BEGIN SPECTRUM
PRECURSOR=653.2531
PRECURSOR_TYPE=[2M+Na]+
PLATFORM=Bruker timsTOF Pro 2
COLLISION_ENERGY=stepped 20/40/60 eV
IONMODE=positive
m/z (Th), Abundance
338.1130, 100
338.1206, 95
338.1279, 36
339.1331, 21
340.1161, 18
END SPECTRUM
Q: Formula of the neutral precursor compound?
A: C15H22FNO3S
